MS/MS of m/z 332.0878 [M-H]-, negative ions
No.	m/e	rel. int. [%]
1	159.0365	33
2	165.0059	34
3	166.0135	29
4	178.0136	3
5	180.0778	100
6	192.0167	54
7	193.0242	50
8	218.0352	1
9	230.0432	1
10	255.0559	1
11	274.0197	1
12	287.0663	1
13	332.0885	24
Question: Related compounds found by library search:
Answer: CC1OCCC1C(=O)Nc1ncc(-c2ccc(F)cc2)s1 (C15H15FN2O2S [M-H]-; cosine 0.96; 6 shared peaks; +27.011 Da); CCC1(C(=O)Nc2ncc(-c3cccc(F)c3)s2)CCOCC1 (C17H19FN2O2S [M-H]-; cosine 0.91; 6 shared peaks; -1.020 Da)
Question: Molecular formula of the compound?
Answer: C16H16FN3O2S
Question: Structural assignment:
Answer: c1(F)cccc(-c2cnc(NC(=O)C3CCN(C)C(=O)C3)s2)c1
Question: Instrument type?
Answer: Bruker timsTOF Pro 2
Question: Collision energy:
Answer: 40 eV
Question: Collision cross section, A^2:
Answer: 181.9
